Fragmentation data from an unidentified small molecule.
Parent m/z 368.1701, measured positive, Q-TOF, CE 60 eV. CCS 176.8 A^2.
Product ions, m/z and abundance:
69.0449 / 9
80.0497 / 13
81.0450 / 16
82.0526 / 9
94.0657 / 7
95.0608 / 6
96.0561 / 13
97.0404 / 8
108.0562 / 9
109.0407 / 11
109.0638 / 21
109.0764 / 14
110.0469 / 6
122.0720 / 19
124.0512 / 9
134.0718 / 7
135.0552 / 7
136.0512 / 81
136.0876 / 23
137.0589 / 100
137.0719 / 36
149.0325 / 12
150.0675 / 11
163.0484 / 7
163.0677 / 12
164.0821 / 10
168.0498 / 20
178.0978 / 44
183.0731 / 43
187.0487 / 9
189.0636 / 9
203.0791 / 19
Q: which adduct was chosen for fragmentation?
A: [M+H]+
Q: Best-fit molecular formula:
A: C17H20F3N5O
Q: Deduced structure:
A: CN(CC1CCc2nc(C(F)(F)F)cn2C1)c1nccn(C2CC2)c1=O
